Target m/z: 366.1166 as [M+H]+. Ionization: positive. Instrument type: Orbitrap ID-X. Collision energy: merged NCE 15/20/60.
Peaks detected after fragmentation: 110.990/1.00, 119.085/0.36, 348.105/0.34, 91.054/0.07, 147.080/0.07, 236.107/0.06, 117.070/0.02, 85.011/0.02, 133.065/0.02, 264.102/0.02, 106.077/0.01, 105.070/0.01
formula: C21H19NO3S
smiles: Cc1ccc(C(=O)COc2cccc(NC(=O)c3cccs3)c2)cc1C
